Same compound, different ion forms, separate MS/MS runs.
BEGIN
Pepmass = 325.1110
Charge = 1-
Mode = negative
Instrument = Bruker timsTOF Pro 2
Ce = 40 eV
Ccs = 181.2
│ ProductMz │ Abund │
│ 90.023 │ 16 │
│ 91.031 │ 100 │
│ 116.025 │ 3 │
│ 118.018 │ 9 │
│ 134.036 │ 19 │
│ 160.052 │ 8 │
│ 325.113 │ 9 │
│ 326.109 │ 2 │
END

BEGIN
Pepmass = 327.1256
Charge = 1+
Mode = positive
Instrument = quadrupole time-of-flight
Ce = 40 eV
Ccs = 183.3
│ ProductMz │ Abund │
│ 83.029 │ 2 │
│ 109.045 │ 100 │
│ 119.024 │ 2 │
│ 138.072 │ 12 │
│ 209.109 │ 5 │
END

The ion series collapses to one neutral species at 326.1183 from 325.1110 as [M-H]-; 326.1183 from 327.1256 as [M+H]+.
Formula	C17H15FN4O2
Fragments	from the [M-H]- precursor, 134.036 C6H4N3O-, 116.025 C6H2N3-
Smiles	N#Cc1c[nH]c(C(=O)NC2CCN(Cc3ccc(F)cc3)C2=O)c1
